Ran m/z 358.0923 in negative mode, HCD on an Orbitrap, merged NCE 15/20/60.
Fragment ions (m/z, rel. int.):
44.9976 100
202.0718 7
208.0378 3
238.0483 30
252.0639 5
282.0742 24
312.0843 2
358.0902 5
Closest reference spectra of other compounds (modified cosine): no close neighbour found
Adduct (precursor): [M+HCOO]-
Give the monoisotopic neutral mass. 313.0942
Which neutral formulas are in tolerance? C12H16ClN5O3 (-0.2 ppm), C12H24ClNO2S2 (+1.3 ppm), C7H17Cl2N9O (+2.5 ppm), C8H17FN5O5P (-3.3 ppm), C7H16ClF4N5O2 (+3.9 ppm); 25 CHNOPSFCl formulas within 5 ppm
Anyone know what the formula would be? C12H16ClN5O3
Unsaturation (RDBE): 7
Structure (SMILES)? OCC(O)Cn1cnc(Cl)c2nc(N3CCOCC3)nc1-2
